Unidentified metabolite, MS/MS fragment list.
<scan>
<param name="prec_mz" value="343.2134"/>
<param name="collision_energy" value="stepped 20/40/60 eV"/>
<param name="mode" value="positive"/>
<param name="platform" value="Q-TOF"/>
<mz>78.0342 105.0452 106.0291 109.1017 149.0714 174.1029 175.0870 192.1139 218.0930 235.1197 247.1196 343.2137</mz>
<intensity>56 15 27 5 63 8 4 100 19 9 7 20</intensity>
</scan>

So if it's [M+H]+, the molecule itself is 343.2134 - 1.0073 = 342.2061 Da.
Within 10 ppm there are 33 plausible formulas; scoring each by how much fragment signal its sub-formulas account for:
C19H26N4O2 +1.6 ppm, 100%
C14H27ClN8 +4.1 ppm, 98%
C12H23FN10O +6.1 ppm, 89%
Note: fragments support C19H26N4O2 best. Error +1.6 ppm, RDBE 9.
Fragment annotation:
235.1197 C11H15N4O2+, loss of C8H12
218.0930 C11H12N3O2+, loss of C8H15N
192.1139 C10H14N3O+, loss of C9H13NO
149.0714 C8H9N2O+, loss of C11H18N2O
106.0291 C6H4NO+, loss of C13H23N3O
105.0452 C6H5N2+, loss of C13H22N2O2
78.0342 C5H4N+, loss of C14H23N3O2
Substructure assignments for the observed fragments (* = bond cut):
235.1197 *NC(=O)N1CCN(C(=O)c2ccccn2)CC1
218.0930 *C(=O)N1CCN(C(=O)c2ccccn2)CC1
192.1139 *N1CCN(C(=O)c2ccccn2)CC1
106.0291 *C(=O)c1ccccn1
Taken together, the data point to O=C(NCCC1=CCCCC1)N1CCN(C(=O)c2ccccn2)CC1 (C19H26N4O2).
